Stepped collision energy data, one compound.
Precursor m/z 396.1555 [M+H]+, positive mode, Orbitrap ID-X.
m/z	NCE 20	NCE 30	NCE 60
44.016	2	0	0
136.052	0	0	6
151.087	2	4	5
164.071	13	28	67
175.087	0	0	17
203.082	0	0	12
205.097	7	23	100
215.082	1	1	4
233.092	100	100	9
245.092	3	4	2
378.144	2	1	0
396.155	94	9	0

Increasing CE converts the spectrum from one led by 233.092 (C12H13N2O3+) to one led by 205.097 (C11H13N2O2+).
Question: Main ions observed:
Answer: 233.092 C12H13N2O3+; 205.097 C11H13N2O2+; 203.082 C11H11N2O2+; 175.087 C10H11N2O+; 164.071 C9H10NO2+
Question: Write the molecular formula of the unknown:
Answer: C21H21N3O5
Question: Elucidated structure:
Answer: O=C(Nc1cnc2c(c1)COCC2)C1CC(=O)N(c2ccc3c(c2)OCCO3)C1
